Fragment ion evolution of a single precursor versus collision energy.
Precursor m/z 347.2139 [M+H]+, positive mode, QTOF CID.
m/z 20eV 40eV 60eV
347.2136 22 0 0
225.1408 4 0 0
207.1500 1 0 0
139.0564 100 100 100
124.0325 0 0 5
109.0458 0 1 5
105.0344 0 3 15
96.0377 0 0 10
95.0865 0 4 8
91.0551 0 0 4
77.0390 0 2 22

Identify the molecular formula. C20H27FN2O2
Proposed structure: COc1ccc(CN2CCN(C(=O)C3CC4CCC3C4)CC2)cc1F
Substance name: 1-{bicyclo[2.2.1]heptane-2-carbonyl}-4-[(3-fluoro-4-methoxyphenyl)methyl]piperazine
